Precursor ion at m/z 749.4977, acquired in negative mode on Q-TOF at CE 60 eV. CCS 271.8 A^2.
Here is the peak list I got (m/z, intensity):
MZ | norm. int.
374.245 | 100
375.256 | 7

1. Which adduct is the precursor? [2M-H]-
2. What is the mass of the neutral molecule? 375.2522
3. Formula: C21H33N3O3
4. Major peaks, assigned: 374.245 C21H32N3O3-
